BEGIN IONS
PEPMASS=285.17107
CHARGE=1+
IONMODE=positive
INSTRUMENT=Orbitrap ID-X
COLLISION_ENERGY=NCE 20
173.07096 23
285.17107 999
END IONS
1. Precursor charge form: [M+H]+
2. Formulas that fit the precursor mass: C16H20N4O (+0.3 ppm), C12H25FO6 (+1.0 ppm), C16H28S2 (+1.9 ppm), C13H21FN4O2 (-3.7 ppm), C11H20F4N4 (+4.9 ppm); 8 CHNOPSFCl formulas within 5 ppm
3. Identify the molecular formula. C16H20N4O
4. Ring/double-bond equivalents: 9
5. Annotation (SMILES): Cc1cc(N2CCC(CO)CC2)nc(-c2cccnc2)n1
